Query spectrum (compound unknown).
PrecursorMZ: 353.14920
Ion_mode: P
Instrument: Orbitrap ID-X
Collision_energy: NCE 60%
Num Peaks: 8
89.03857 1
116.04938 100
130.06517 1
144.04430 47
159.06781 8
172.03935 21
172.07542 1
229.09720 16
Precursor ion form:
[M+H]+
Give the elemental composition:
C20H20N2O4
Annotated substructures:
amide; methoxy; benzene ring; pyridine
Proposed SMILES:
COc1ccccc1OCCN(C)C(=O)c1cc(=O)[nH]c2ccccc12
